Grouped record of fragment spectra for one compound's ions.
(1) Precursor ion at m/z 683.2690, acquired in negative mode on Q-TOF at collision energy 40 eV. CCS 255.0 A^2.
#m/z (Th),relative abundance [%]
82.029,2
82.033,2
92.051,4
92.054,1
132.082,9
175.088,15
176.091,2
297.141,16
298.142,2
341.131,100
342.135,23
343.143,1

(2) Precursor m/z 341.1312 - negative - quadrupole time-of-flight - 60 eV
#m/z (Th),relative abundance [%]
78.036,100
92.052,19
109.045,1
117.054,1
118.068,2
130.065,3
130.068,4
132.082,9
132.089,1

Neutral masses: 342.1381 from 683.2690 as [2M-H]-; 342.1385 from 341.1312 as [M-H]-.
What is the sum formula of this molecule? C19H19FN2O3. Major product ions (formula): from the [M-H]- precursor, 132.082 C9H10N-; 130.065 C9H8N-. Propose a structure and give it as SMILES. O=C(O)C1CCC(=O)N(CCc2ccc(F)cc2)C1c1ccncc1. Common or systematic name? 1-[2-(4-fluorophenyl)ethyl]-6-oxo-2-(pyridin-4-yl)piperidine-3-carboxylic acid.
